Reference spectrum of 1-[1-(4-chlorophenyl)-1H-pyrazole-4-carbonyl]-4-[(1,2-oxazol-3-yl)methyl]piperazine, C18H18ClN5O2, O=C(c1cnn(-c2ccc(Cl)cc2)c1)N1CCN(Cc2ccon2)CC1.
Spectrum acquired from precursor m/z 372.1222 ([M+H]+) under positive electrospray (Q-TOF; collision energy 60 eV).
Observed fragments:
Dominant	205.0167; 150.0109; 142.0529
Intermediate	111.0000; 138.0108; 177.0219; 178.0060; 163.0061; 149.0154; 123.0001; 141.0452; 170.0481
Ion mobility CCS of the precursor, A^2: 198.0
